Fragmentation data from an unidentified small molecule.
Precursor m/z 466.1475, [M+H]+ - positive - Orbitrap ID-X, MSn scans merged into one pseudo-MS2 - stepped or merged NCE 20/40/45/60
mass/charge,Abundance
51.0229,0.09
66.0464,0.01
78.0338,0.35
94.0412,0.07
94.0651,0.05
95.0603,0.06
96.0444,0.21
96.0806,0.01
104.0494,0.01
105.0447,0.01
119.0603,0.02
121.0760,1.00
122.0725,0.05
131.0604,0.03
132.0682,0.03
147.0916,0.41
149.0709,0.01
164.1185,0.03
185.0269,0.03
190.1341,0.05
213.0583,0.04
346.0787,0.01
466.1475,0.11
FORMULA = C21H27N3O5S2
SMILES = CCOc1ccc(S(=O)(=O)C2CS(=O)(=O)CC2N2CCN(c3ccccn3)CC2)cc1
